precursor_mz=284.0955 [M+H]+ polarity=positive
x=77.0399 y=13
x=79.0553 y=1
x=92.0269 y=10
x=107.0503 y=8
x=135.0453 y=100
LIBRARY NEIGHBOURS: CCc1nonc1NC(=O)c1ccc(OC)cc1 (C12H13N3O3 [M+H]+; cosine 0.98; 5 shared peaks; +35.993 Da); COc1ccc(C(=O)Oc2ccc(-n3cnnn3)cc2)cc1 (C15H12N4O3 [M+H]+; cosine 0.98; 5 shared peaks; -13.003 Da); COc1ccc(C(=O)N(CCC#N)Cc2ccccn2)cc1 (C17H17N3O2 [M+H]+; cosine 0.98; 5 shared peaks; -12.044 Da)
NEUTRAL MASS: 283.0878
FORMULA: C13H17NO4S
PRECURSOR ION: C13H18NO4S+
FRAGMENTS: 135.0453 C8H7O2+; 107.0503 C7H7O+; 92.0269 C6H4O+; 77.0399 C6H5+
DIAGNOSTIC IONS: 135.0453 = methylenedioxybenzyl or methoxybenzoyl, 77.0399 = phenyl
GROUPS: carboxylic acid; amide; methoxy; thioether; benzene ring
SMILES: COc1ccc(C(=O)NC(CCSC)C(=O)O)cc1
INSTRUMENT: Bruker timsTOF Pro 2
COLLISION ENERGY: stepped 20/40/60 eV
CCS: 163.0
